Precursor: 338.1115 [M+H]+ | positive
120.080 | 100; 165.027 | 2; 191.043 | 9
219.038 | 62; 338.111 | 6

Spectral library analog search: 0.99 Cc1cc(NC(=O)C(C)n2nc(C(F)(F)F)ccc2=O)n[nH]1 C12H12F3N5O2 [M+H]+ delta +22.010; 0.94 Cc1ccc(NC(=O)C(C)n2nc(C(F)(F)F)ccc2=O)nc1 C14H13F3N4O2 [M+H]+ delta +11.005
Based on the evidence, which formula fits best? C16H14F3N3O2
What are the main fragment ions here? 219.038 C8H6F3N2O2+; 191.043 C7H6F3N2O+; 120.080 C8H10N+
Structure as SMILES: CC(C(=O)N1Cc2ccccc2C1)n1nc(C(F)(F)F)ccc1=O
Instrument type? Orbitrap ID-X
Which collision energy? NCE 15%
